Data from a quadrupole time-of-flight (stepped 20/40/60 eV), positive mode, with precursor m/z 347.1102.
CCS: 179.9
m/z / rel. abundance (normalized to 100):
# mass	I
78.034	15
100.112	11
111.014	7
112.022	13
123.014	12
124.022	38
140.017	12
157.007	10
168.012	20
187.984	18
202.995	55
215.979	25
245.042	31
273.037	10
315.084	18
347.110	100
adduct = [M+H]+
formula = C14H22N2O4S2
smiles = COC(=O)CSc1ccc(S(=O)(=O)N(C(C)C)C(C)C)cn1
